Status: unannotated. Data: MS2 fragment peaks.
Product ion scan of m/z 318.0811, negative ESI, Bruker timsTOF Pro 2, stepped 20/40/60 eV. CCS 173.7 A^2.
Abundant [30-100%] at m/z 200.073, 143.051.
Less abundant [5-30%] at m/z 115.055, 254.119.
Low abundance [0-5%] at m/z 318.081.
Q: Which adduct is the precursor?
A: [M-H]-
Q: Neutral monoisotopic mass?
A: 319.0878
Q: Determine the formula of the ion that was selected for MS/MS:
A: C16H16NO4S-
Q: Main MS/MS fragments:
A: 254.119 C16H16NO2-; 200.073 C12H10NO2-; 143.051 C10H7O-; 115.055 C9H7-
Q: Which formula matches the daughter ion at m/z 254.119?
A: C16H16NO2-
Q: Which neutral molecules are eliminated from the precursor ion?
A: O2S (sulfur dioxide) to 254.119
Q: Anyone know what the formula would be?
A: C16H17NO4S
Q: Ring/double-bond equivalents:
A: 9
Q: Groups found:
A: amide, sulfone, phenol, benzene ring
Q: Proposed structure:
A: CN(C(=O)c1cc2ccccc2cc1O)C1CCS(=O)(=O)C1
